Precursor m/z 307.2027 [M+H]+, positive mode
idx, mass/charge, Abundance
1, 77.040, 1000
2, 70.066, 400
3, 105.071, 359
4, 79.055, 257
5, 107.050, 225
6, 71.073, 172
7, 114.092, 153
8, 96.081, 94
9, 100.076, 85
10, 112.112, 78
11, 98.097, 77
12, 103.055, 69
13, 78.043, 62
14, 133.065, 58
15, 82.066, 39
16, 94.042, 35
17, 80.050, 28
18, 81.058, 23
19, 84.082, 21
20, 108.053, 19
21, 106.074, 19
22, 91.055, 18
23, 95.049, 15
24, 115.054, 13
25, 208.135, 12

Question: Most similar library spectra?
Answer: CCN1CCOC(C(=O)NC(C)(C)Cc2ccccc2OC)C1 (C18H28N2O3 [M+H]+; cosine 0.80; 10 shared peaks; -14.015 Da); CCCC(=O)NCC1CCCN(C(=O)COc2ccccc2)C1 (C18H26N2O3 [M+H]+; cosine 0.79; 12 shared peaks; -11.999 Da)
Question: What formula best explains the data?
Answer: C17H26N2O3
Question: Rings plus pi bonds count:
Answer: 6
Question: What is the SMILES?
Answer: CC(C)(NCC(O)COc1ccccc1)C(=O)N1CCCC1
Question: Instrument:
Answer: Bruker timsTOF Pro 2
Question: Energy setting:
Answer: 60 eV
Question: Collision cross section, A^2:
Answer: 177.1
